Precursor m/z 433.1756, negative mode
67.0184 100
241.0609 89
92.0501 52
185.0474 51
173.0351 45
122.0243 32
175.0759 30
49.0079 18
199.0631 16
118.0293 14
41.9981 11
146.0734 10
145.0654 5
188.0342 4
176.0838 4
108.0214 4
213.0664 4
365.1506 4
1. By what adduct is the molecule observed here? [M-H]-
2. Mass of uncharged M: 434.1842
3. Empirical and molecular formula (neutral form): C25H26N2O5
4. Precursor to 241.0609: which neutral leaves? C12H16O2
5. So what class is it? Benzene and substituted derivatives / Anilides
6. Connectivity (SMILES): COc1ccc(C2(CNC(=O)c3ccc(NC(=O)c4ccco4)cc3)CCOCC2)cc1
7. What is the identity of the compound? JW 55
8. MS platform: Orbitrap ID-X
9. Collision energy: NCE 60%
